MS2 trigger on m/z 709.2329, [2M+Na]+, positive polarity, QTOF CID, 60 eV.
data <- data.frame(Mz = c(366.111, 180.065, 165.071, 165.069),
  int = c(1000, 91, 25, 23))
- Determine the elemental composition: C19H18FNO4
- Annotated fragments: 366.111 C19H18FNNaO4+, 180.065 C9H10NO3+
- Candidate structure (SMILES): O=C(NC1CCCOc2ccc(F)cc21)c1cccc2c1OCCO2
